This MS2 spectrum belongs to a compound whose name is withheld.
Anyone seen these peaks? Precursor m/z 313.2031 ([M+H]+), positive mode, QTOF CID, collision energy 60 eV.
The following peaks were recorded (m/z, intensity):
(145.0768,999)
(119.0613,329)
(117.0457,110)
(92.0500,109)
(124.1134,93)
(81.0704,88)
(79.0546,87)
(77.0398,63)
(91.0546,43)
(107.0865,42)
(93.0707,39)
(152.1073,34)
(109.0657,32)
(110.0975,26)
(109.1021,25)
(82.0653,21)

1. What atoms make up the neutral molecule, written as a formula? C18H24N4O
2. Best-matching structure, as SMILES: Cc1cccc2nc(CNC(=O)CC3CC4CCC(C3)N4)cn12
